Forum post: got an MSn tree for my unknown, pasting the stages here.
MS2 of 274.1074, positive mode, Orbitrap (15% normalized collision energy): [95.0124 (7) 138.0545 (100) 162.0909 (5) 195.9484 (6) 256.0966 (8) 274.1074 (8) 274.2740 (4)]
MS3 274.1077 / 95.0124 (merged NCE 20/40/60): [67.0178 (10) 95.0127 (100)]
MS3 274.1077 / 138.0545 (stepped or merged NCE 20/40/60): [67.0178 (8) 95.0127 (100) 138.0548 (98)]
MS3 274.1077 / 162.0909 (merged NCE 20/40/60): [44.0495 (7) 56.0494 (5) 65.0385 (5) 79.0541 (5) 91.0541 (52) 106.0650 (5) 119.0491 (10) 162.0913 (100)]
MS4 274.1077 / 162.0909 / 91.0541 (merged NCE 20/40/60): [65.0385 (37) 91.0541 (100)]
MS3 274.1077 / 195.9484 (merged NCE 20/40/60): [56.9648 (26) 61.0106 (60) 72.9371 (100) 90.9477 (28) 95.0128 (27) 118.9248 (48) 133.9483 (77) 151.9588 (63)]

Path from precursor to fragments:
C15H16NO4+, minus C10H13NO2 gives C5H3O2+
C15H16NO4+, minus C8H8O2 gives C7H8NO2+
C15H16NO4+, minus C5H4O3 gives C10H12NO+, minus C3H5NO gives C7H7+
adduct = [M+H]+
formula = C15H15NO4
smiles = c1cc(C(=O)N2CCOc3ccccc3C2CO)co1
